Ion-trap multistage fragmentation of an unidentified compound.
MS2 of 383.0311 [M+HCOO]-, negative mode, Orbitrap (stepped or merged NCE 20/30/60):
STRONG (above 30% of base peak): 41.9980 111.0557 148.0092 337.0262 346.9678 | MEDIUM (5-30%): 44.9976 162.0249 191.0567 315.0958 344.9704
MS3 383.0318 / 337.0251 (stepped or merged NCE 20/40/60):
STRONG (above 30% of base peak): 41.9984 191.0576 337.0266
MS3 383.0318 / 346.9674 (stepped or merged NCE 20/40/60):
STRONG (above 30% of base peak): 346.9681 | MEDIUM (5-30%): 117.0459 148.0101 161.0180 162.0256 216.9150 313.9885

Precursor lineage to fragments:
C15H13Cl2N4O4-, minus CH2O2 gives C14H11Cl2N4O2-
Best-fit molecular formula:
C14H12Cl2N4O2
Structure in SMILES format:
C(CNC(=O)c1cnccn1)NC(=O)c1ccc(Cl)cc1Cl
